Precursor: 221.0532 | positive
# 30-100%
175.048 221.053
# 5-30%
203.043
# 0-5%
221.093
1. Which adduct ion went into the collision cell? [M+H]+
2. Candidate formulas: C8H7F3N2O2 (-0.2 ppm), C13H10ClF (+1.9 ppm), C9H11F2O2P (-2.5 ppm), C10H11ClF2O (-3.3 ppm); 5 CHNOPSFCl formulas within 5 ppm
3. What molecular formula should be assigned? C8H7F3N2O2
4. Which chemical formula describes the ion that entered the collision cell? C8H8F3N2O2+
5. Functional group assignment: carboxylic acid, pyridine, trifluoromethyl
6. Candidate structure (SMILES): c1cc(NCC(=O)O)ncc1C(F)(F)F
7. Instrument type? Orbitrap ID-X
8. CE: NCE 15
